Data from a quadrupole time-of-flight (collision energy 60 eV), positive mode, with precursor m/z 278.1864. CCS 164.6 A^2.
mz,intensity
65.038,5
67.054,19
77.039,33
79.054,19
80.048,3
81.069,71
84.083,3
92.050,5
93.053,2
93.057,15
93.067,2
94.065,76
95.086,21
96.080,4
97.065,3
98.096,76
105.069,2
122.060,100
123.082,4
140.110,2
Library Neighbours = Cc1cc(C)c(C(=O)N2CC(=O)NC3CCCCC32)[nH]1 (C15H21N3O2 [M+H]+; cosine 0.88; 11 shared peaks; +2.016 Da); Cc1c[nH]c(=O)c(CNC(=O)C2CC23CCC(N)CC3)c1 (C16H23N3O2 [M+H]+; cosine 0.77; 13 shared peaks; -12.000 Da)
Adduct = [M+H]+
Neutral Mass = 277.1790
Candidate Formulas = C15H23N3O2 (+0.3 ppm), C8H23N9S (-2.1 ppm), C12H24FN3O3 (-3.8 ppm), C8H20FN9O (+5.9 ppm); 8 CHNOPSFCl formulas within 10 ppm
Formula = C15H23N3O2
Fragments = 122.060 C7H8NO+; 98.096 C6H12N+; 95.086 C7H11+; 94.065 C6H8N+; 81.069 C6H9+; 79.054 C6H7+; 77.039 C6H5+; 67.054 C5H7+
Smiles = Cc1cc(C)c(C(=O)NC2(CC(N)=O)CCCCC2)[nH]1
Name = N-[1-(carbamoylmethyl)cyclohexyl]-3,5-dimethyl-1H-pyrrole-2-carboxamide
